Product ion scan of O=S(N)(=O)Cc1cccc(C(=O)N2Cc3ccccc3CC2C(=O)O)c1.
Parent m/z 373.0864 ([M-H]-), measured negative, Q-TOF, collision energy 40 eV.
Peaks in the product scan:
strong (>30%): 78.9733 79.9808 264.1031
medium (5-30%): 63.9631 105.0346 130.0667 158.0608 246.0931 262.0858 308.0934 311.0866 329.0969
